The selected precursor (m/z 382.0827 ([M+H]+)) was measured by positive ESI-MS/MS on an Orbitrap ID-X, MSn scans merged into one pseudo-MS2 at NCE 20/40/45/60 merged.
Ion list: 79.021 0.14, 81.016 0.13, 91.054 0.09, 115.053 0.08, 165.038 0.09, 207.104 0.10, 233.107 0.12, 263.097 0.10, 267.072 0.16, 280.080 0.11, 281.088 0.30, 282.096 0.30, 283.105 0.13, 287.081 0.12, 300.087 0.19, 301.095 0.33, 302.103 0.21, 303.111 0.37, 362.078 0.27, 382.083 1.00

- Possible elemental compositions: C22H17ClFNS (0.0 ppm), C17H14F3N3O2S (-1.2 ppm), C10H14F2N7O5P (-2.1 ppm), C13H21FN3O3PS2 (+2.2 ppm); 82 CHNOPSFCl formulas within 5 ppm
- Predicted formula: C17H14F3N3O2S
- Identify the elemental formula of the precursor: C17H15F3N3O2S+
- Into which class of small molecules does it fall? Pyrazoles
- In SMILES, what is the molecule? Cc1ccc(-c2cc(C(F)(F)F)nn2-c2ccc(S(N)(=O)=O)cc2)cc1
- Exam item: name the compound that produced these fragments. celecoxib
